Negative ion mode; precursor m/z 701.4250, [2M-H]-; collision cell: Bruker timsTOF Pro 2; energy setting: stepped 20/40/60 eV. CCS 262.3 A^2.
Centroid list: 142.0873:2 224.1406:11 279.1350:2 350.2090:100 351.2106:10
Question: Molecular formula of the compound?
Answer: C18H29N3O4
Question: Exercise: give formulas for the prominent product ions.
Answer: 350.2090 C18H28N3O4-; 224.1406 C11H18N3O2-
Question: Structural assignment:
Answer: O=C(O)C(CNC(=O)C1CCCN(C(=O)N2CCCC2)C1)CC1CC1
